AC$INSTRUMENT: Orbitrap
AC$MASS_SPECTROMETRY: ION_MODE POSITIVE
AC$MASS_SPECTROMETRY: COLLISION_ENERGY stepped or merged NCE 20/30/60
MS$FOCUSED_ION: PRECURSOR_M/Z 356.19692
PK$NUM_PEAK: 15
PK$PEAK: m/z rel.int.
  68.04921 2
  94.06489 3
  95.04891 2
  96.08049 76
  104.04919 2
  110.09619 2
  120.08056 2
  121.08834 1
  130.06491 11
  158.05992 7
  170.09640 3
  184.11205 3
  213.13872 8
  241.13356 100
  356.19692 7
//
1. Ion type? [M+H]+
2. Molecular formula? C20H25N3O3
3. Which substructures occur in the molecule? amide; tertiary amine; benzene ring; piperidine; morpholine
4. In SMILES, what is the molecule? O=C(C1CCCCN1Cc1cc(-c2ccccc2)no1)N1CCOCC1
